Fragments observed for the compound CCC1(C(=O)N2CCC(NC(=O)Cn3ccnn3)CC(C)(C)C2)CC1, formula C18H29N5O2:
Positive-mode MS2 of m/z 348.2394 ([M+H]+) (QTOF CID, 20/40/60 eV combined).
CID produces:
• 97.065(100) <C6H9O+>
• 348.240(92) <C18H30N5O2+>
• 222.186(18) <C14H24NO+>
• 69.071(14) <C5H9+>
• 126.128(6) <C8H16N+>
• 320.234(5)
• 252.182(5) <C12H22N5O+>
• 124.113(5) <C8H14N+>
Collision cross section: 180.1
